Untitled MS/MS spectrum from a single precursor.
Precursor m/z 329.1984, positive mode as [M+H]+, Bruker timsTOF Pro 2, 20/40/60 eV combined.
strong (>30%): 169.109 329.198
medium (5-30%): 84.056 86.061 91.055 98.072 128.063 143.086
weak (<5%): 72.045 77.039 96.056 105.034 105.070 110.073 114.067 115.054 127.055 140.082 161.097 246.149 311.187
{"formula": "C18H24N4O2", "smiles": "CC(CCC(=O)N1CCOC(c2nncn2C)C1)c1ccccc1", "name": "1-[2-(4-methyl-4H-1,2,4-triazol-3-yl)morpholin-4-yl]-4-phenylpentan-1-one"}
